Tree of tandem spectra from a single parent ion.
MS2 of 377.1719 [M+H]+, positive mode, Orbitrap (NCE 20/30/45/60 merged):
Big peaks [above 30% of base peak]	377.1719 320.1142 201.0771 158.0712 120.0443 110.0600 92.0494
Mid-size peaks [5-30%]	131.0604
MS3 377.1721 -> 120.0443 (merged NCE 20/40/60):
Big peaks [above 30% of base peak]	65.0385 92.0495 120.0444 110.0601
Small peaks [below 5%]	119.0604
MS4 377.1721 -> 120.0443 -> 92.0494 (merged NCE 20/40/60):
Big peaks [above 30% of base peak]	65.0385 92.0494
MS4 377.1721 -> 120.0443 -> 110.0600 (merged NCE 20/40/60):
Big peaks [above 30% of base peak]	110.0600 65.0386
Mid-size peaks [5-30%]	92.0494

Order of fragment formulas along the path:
C20H21N6O2+ -(C13H15N5O)-> C7H6NO+ -(CO)-> C6H6N+
1. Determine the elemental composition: C20H20N6O2
2. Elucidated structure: c1(NC(=O)NCc2cccnc2-n2ccnc2)cccc(C(=O)NC2CC2)c1
